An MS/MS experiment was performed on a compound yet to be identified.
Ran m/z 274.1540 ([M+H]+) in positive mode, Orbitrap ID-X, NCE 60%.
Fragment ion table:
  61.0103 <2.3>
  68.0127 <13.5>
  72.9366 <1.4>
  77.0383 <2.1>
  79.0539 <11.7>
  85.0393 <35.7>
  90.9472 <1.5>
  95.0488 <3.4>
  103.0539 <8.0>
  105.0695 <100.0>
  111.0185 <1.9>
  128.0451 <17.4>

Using [M+H]+, the arithmetic 274.1540 - 1.0073 gives 273.1467 Da for M.
6 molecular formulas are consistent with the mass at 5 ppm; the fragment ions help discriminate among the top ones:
C10H20ClN7 -0.5 ppm, 57%
C8H16FN9O +2.0 ppm, 88%
C15H19N3O2 -3.7 ppm, 97%
C7H21ClFN7O -4.7 ppm, 51%
The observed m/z 128.0451 matches C4H6N3O2+, which is contained in C15H19N3O2 and absent from C8H16FN9O.
The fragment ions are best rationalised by C15H19N3O2 (delta -3.7 ppm, RDBE 8).
Peak-by-peak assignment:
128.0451 C4H6N3O2+, loss of C11H14
105.0695 C8H9+, loss of C7H11N3O2
103.0539 C8H7+, loss of C7H13N3O2
85.0393 C3H5N2O+, loss of C12H15NO
79.0539 C6H7+, loss of C9H13N3O2
Structure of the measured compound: Mavacamten, C15H19N3O2, CC(Nc1cc(=O)n(C(C)C)c(=O)[nH]1)c1ccccc1.
